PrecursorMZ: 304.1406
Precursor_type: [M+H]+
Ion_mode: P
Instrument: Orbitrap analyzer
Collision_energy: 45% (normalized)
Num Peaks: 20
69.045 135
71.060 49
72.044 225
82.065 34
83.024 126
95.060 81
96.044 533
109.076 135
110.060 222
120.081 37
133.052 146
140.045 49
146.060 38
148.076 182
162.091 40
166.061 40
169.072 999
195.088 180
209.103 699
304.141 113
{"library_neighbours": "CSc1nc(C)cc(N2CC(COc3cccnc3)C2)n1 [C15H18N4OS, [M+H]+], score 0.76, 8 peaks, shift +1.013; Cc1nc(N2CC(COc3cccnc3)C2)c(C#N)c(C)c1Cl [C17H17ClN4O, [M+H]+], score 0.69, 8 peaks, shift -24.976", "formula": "C14H17N5O3", "fragments": "209.103 C9H13N4O2+, 195.088 C8H11N4O2+, 169.072 C6H9N4O2+, 148.076 C9H10NO+, 140.045 C5H6N3O2+, 133.052 C8H7NO+, 110.060 C6H8NO+, 96.044 C5H6NO+", "smiles": "COc1nc(OC)nc(N2CC(COc3cccnc3)C2)n1"}
